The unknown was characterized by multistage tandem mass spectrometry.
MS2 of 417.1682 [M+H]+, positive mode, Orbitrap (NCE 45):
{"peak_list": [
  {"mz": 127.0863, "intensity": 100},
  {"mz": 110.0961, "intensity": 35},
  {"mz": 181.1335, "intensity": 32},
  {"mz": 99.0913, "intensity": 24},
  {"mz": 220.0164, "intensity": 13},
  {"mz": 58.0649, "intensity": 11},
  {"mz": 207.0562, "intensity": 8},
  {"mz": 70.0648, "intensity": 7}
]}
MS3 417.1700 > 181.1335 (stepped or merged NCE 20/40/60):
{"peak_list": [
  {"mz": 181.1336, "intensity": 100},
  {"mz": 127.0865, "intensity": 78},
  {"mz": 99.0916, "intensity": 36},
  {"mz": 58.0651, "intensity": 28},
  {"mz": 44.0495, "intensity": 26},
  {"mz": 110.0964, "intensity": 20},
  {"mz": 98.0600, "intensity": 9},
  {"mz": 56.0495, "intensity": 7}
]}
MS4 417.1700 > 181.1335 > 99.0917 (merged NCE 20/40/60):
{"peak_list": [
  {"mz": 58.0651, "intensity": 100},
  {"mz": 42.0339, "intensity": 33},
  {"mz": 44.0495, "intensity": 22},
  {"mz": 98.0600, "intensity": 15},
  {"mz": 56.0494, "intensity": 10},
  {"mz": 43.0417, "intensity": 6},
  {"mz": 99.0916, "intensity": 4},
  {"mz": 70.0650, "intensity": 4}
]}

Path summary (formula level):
C21H26ClN4O3+ -(C11H9ClN2O2)-> C10H17N2O+ -(C5H6O)-> C5H11N2+
- Chemical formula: C21H25ClN4O3
- SMILES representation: CN1CCC(N2CCC(NC(=O)Cc3coc(-c4ccc(Cl)cc4)n3)CC2)C1=O
